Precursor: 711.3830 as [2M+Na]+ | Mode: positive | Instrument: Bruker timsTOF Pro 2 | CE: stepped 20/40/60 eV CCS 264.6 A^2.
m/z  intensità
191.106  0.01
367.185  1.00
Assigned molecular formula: C17H24N6O2. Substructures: amide, methoxy, piperazine, pyrazole, pyrimidine. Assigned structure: COc1cc(C)nc(N2CCN(C(=O)CCc3cnn(C)c3)CC2)n1. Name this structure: 1-[4-(4-methoxy-6-methylpyrimidin-2-yl)piperazin-1-yl]-3-(1-methyl-1H-pyrazol-4-yl)propan-1-one.
